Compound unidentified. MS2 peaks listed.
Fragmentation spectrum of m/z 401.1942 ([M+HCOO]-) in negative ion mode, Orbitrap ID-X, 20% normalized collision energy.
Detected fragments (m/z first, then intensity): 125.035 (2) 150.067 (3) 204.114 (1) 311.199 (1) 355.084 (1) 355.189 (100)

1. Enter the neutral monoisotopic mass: 356.1961
2. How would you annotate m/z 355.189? C18H23N6O2-
3. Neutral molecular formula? C18H24N6O2
4. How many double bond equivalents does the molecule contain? 10
5. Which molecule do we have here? (4aR,8aR)-1,4-bis(4-methyl-1H-pyrazole-3-carbonyl)-decahydroquinoxaline
6. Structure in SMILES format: Cc1cn[nH]c1C(=O)N1CCN(C(=O)c2[nH]ncc2C)C2CCCCC21
